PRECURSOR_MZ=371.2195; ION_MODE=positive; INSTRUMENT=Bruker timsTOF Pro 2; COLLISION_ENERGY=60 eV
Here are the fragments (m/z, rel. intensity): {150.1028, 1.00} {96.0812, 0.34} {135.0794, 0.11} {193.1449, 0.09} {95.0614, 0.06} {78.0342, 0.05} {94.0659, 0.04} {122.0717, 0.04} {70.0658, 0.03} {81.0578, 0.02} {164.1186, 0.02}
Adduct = [M+H]+
Formula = C19H26N6O2
Groups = amide, tertiary amine, benzene ring, piperidine
Smiles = CCc1nc(C2CCN(CC(=O)Nc3ccc(NC(C)=O)cc3)CC2)n[nH]1
